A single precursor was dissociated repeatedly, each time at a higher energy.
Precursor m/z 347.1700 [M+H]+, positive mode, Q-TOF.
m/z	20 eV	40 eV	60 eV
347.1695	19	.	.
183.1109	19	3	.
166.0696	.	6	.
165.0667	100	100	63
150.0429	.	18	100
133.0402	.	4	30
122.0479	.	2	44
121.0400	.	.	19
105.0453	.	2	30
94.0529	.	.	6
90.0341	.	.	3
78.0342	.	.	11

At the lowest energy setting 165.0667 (C8H9N2O2+) is the base peak; at the highest, 150.0429 (C7H6N2O2+) is.
- Formula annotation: C15H21F3N4O2
- SMILES: COc1ccc(NC(=O)N2CCN(C(C)C(F)(F)F)CC2)c(C)n1
